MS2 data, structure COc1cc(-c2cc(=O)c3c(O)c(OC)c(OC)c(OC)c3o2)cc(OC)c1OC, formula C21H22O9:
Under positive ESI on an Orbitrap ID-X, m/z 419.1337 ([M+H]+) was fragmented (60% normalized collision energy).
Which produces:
169.013	31
178.062	28	C10H10O3+
193.086	26	C11H13O3+
195.065	14	C10H11O4+
197.008	35
215.019	33
300.063	10
310.047	15
328.058	57
341.028	8
343.082	9	C18H15O7+
346.068	23
355.045	9
356.052	22
359.039	23
361.091	15	C18H17O8+
371.076	52	C19H15O8+
373.055	11
374.063	8
389.087	100	C19H17O9+
